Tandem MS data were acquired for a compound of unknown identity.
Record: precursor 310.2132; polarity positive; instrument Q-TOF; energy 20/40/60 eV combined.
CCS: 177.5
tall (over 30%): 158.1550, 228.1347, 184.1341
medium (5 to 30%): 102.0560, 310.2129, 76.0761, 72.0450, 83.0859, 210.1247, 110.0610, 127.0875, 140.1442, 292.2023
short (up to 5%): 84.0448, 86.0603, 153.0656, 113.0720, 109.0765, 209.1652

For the [M+H]+ case the neutral comes to 310.2132 - 1.0073 = 309.2059 Da.
Considering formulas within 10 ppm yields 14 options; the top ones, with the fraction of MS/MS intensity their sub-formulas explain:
C9H27N9OS 0.0 ppm, 87%
C16H27N3O3 +2.2 ppm, 100%
C14H32NO4P -3.1 ppm, 81%
C10H28N7O2P +5.5 ppm, 93%
C9H24FN9O2 +7.2 ppm, 97%
The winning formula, C16H27N3O3, shows a +2.2 ppm deviation and RDBE 5.
Major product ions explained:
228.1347 C10H18N3O3+, loss of C6H10
184.1341 C10H18NO2+, loss of C6H10N2O
158.1550 C9H20NO+, loss of C7H8N2O2
102.0560 C4H8NO2+, loss of C12H20N2O
83.0859 C6H11+, loss of C10H17N3O3
76.0761 C3H10NO+, loss of C13H18N2O2
72.0450 C3H6NO+, loss of C13H22N2O2
On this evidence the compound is 1-cyclohexyl-3-(3-ethyl-5-methyl-1,2-oxazol-4-yl)-1-(2-hydroxypropyl)urea (C16H27N3O3), SMILES C(C)(O)CN(C(=O)Nc1c(CC)noc1C)C1CCCCC1.
